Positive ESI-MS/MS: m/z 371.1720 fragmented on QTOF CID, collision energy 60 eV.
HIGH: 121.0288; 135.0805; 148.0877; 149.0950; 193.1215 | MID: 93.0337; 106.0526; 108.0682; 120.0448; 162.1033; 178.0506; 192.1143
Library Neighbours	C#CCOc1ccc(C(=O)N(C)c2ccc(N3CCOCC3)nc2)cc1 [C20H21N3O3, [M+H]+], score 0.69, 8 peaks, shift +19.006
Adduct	[M+H]+
Formula	C19H22N4O4
Fragments	192.1143 C10H14N3O+; 178.0506 C9H8NO3+; 162.1033 C9H12N3+; 148.0877 C8H10N3+; 121.0288 C7H5O2+; 108.0682 C6H8N2+; 106.0526 C6H6N2+; 93.0337 C6H5O+
Groups	amide; benzene ring; pyridine; morpholine
Name	4-(carbamoylmethoxy)-N-[2-methyl-6-(morpholin-4-yl)pyridin-3-yl]benzamide
Smiles	Cc1nc(N2CCOCC2)ccc1NC(=O)c1ccc(OCC(N)=O)cc1
